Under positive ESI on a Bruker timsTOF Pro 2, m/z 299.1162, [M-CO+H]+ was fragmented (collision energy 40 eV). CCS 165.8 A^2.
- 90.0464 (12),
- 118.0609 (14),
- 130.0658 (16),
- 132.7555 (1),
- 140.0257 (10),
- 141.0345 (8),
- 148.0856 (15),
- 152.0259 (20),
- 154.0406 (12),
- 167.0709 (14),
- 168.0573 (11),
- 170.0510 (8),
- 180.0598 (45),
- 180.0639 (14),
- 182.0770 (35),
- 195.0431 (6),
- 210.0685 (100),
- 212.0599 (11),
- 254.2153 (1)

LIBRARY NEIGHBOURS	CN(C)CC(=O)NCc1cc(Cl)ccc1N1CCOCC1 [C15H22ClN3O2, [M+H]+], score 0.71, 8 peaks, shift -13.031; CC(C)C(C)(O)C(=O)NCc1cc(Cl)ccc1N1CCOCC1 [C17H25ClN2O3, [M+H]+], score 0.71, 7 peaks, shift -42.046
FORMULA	C15H19ClN2O4
FRAGMENTS	210.0685 C11H13ClNO+; 154.0406 C8H9ClN+; 152.0259 C8H7ClN+; 130.0658 C9H8N+; 90.0464 C7H6+
RDBE	7
GROUPS	carboxylic acid, amide, aniline nitrogen, benzene ring, morpholine, aryl chloride
NAME	2-({[5-chloro-2-(morpholin-4-yl)phenyl]methyl}carbamoyl)-2-methylacetic acid
SMILES	CC(C(=O)O)C(=O)NCc1cc(Cl)ccc1N1CCOCC1
